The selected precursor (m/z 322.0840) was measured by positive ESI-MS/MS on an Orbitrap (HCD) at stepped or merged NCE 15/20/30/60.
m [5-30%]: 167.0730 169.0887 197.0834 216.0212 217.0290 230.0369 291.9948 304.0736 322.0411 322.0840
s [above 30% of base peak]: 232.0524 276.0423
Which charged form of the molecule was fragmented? [M+H]+. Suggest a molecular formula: C16H16ClNO4. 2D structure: CCOC(=O)c1cc(-c2cc(Cl)ccc2C(=O)O)n(C)c1C.
